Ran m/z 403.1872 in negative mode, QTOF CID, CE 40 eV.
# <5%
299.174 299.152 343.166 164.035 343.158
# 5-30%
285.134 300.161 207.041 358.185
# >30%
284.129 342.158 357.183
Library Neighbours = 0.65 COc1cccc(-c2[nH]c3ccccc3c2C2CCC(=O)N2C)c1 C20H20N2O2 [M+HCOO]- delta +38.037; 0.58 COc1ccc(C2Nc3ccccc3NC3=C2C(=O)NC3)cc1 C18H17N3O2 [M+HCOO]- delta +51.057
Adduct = [M+HCOO]-
Formula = C20H26N2O4
Groups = amide; methoxy; benzene ring
Smiles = COc1ccc(NC(=O)C23CC4CC(CC(C4)C2)C3)cc1OCC(N)=O
